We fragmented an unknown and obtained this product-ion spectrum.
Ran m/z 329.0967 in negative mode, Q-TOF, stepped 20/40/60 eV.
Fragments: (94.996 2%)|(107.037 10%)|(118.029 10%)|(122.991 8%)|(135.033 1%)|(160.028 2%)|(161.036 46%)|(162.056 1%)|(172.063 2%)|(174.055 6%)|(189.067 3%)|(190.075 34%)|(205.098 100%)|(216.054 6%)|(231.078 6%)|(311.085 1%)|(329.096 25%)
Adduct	[M-H]-
Formula	C17H18N2O3S
Smiles	COc1ccc(NC(=O)Cc2cccs2)c(C(=O)NC2CC2)c1
